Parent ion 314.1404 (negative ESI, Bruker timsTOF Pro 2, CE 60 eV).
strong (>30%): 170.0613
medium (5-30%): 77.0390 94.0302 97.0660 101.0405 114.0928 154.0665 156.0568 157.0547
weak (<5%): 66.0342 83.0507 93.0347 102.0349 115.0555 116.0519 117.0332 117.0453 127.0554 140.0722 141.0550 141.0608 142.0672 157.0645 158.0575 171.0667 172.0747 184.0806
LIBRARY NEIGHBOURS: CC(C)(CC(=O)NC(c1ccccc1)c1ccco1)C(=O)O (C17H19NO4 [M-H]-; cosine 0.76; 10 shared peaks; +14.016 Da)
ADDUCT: [M-H]-
FORMULA: C18H21NO4
FRAGMENTS: 170.0613 C11H8NO-, 154.0665 C11H8N-, 114.0928 C6H12NO-
SMILES: CC(C)(CC(=O)O)CC(=O)NC(c1ccccc1)c1ccco1
NAME: 4-{[(furan-2-yl)(phenyl)methyl]carbamoyl}-3,3-dimethylbutanoic acid
